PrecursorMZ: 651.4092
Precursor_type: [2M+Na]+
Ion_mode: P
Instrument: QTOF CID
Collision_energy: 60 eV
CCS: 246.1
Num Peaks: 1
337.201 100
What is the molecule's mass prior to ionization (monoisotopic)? 314.2107. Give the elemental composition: C18H26N4O. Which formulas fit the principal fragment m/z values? 337.201 C18H26N4NaO+.
